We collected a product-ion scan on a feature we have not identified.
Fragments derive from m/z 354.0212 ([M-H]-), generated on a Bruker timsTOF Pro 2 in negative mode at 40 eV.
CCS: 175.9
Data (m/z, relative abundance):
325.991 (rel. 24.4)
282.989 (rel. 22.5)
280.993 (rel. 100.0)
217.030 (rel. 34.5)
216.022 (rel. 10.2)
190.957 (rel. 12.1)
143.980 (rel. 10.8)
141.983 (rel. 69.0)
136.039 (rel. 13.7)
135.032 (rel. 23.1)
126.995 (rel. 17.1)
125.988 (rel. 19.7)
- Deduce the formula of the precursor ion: C15H13ClNO5S-
- Dominant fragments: 325.991 C13H9ClNO5S-, 190.957 C6H4ClO3S-, 136.039 C7H6NO2-, 135.032 C7H5NO2-, 126.995 C6H4ClO-
- What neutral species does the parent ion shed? C2H4 (ethylene) to 325.991
- Proposed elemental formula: C15H14ClNO5S
- Contained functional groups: carboxylic acid; aniline nitrogen; sulfonamide; benzene ring; aryl chloride
- Which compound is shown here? 4-(5-chloro-2-ethoxybenzenesulfonamido)benzoic acid
- What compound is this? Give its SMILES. c1cc(NS(=O)(=O)c2cc(Cl)ccc2OCC)ccc1C(=O)O
